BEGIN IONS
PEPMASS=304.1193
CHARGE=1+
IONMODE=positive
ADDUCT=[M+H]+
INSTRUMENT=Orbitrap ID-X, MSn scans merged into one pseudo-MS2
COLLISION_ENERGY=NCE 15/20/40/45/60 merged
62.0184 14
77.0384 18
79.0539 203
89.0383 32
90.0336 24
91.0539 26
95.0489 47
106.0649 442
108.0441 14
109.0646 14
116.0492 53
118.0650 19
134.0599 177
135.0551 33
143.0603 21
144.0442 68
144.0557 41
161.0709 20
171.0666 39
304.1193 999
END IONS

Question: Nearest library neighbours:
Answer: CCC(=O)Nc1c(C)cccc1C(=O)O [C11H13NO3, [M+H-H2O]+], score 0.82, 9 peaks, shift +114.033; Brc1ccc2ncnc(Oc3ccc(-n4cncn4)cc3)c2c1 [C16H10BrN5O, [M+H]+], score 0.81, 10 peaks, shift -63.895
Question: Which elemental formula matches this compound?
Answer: C17H13N5O
Question: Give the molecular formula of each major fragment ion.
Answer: 144.0557 C8H6N3+, 144.0442 C9H6NO+, 95.0489 C6H7O+, 79.0539 C6H7+
Question: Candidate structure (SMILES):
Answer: Cc1ccc2ncnc(Oc3ccc(-n4cncn4)cc3)c2c1
